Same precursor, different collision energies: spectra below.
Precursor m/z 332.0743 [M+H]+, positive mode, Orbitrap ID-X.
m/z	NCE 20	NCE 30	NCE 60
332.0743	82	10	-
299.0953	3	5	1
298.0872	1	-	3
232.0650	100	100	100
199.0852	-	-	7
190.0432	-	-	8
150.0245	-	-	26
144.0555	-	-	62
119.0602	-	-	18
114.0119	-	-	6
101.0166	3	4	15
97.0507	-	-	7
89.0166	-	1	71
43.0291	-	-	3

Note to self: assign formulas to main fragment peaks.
232.0650 C10H10N5S+; 101.0166 C3H5N2S+
Elemental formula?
C13H13N7S2
Identify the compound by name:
6-{[(5-methyl-1,3,4-thiadiazol-2-yl)sulfanyl]methyl}-N-phenyl-1,3,5-triazine-2,4-diamine
Candidate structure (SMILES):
Cc1nnc(SCc2nc(N)nc(Nc3ccccc3)n2)s1
